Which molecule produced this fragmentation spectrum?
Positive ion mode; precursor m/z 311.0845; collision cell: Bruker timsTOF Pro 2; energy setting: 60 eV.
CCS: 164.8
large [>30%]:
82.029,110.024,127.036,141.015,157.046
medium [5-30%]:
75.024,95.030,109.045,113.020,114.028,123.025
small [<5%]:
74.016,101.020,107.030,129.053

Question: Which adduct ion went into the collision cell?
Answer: [M+H]+
Question: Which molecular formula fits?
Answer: C14H12F2N2O4
Question: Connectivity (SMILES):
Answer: COC(=O)C(NC(=O)c1cc(C)no1)c1cc(F)ccc1F
